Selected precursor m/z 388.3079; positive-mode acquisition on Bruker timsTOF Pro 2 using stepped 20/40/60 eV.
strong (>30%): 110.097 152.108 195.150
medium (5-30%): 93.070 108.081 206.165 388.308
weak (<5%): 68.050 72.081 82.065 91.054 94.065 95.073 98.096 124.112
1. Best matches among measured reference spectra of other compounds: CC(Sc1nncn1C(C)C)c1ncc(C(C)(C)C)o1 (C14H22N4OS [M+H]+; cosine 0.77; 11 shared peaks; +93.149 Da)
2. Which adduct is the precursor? [M+H]+
3. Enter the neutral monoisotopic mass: 387.2998
4. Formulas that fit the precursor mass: C22H37N5O (+2.1 ppm), C21H42ClN3O (-2.6 ppm), C22H42FNOS (+9.1 ppm); 9 CHNOPSFCl formulas within 10 ppm
5. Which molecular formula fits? C22H37N5O
6. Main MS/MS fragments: 206.165 C12H20N3+; 195.150 C11H19N2O+; 152.108 C9H14NO+; 110.097 C7H12N+; 108.081 C7H10N+; 95.073 C6H9N+; 93.070 C7H9+; 72.081 C4H10N+
7. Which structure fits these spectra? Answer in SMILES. CCN1CCCC(CN(C)C(C)c2ncc(C(C)(C)C)o2)C1c1cnn(C)c1
